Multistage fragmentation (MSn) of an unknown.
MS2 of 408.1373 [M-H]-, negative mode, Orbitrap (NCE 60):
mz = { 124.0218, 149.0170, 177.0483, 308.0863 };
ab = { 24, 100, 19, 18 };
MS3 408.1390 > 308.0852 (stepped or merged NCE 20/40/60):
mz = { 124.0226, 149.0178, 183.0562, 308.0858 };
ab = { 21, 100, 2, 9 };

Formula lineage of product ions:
C22H22N3O3S- -(C5H8O2)-> C17H14N3OS-
1. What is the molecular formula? C22H23N3O3S
2. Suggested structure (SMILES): CC(C)(C)OC(=O)N1CCc2cccc(C(=O)Nc3nc4ccccc4s3)c2C1
